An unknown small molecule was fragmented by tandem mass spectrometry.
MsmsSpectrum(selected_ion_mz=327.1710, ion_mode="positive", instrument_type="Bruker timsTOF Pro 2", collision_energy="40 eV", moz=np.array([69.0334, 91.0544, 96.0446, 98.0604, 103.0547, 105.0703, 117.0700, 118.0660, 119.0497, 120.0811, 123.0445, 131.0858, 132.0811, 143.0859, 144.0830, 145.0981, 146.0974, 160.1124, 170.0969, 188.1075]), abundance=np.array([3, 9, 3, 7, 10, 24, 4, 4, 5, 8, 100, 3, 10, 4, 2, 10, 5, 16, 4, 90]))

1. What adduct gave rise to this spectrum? [M+H]+
2. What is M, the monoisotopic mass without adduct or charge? 326.1630
3. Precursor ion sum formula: C19H23N2O3+
4. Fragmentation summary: 188.1075 C12H14NO+, 160.1124 C11H14N+, 132.0811 C9H10N+, 123.0445 C7H7O2+, 120.0811 C8H10N+, 105.0703 C8H9+, 103.0547 C8H7+, 91.0544 C7H7+
5. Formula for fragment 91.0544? C7H7+
6. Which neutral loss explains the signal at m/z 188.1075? C7H9NO2
7. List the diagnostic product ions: 91.0544 = benzyl/tropylium
8. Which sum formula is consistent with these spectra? C19H22N2O3
9. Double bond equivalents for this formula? 10
10. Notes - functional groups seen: amide, lactam, benzene ring, furan
11. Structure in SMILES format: CCc1occc1C(=O)NCc1ccc(CN2CCCC2=O)cc1
